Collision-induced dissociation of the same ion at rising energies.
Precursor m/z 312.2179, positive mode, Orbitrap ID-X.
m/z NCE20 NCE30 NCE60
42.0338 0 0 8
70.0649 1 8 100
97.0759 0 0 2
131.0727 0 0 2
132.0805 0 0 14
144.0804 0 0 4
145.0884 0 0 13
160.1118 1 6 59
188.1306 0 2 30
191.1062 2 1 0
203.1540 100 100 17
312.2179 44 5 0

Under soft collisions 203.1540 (C13H19N2+) leads; under hard collisions 70.0649 (C4H8N+) leads.
Anyone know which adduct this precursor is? [M+H]+. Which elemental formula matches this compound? C18H25N5. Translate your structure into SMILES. Cc1cccc(N2CCN(Cc3nnc4n3CCC4)CC2)c1C. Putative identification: 1-(2,3-dimethylphenyl)-4-({5H,6H,7H-pyrrolo[2,1-c][1,2,4]triazol-3-yl}methyl)piperazine.
